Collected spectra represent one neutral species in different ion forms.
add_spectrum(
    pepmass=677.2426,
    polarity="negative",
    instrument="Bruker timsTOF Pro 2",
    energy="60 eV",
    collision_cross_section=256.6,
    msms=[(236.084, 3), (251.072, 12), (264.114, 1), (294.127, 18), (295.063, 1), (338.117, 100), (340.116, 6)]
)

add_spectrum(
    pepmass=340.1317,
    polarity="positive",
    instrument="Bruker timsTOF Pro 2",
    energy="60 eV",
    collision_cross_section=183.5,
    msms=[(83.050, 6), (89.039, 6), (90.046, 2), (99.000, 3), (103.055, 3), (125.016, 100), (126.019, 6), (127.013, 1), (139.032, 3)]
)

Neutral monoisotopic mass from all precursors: 339.1249 from 677.2426 as [2M-H]-; 339.1244 from 340.1317 as [M+H]+.
What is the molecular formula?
C17H22ClNO4
Assign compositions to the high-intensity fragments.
from the [2M-H]- precursor, 338.117 C17H21ClNO4-, 294.127 C16H21ClNO2-
Suggested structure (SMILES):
CC(C)C(NC(=O)C1CC(C)C(C(=O)O)O1)c1ccc(Cl)cc1
